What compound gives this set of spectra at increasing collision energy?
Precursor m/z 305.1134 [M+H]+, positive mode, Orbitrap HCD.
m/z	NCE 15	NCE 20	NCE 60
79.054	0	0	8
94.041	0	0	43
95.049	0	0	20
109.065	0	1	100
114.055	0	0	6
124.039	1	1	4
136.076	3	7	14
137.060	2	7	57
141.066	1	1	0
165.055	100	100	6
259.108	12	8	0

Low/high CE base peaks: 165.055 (C9H9O3+) / 109.065 (C7H9O+).
Q: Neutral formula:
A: C15H16N2O5
Q: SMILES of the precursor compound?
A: COc1ccc(C(NC(=O)Cc2cc(C)on2)C(=O)O)cc1
